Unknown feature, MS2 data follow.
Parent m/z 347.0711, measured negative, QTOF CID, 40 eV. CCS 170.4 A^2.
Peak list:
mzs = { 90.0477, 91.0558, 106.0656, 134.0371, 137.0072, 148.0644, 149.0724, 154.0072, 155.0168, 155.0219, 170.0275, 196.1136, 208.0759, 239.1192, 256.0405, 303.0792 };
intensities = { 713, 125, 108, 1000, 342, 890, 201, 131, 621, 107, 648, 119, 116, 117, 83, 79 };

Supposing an [M-H]- ion, M works out to 347.0711 + 1.0073 = 348.0784 Da.
Formula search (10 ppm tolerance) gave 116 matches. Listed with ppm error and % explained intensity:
C14H10F2N6O3 +0.4 ppm, 96%
C16H16N2O5S +1.1 ppm, 100%
C13H17FN2O6S -2.2 ppm, 100%
C10H14F5N4O2P +2.7 ppm, 98%
C11H11F3N6O4 -2.9 ppm, 96%
Coverage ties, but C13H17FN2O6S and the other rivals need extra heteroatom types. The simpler C16H16N2O5S is right (+1.1 ppm; RDBE 10).
Fragments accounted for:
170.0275 C7H8NO2S-, loss of C9H7NO3
155.0168 C7H7O2S-, loss of C9H8N2O3
148.0644 C8H8N2O-, loss of C8H7O4S
134.0371 C8H6O2-, loss of C8H9N2O3S
90.0477 C7H6-, loss of C9H9N2O5S
Formula C16H16N2O5S - structure Cc1cc(C(=O)O)ccc1S(=O)(=O)N(C)c1ccc(C(N)=O)cc1.
Alternative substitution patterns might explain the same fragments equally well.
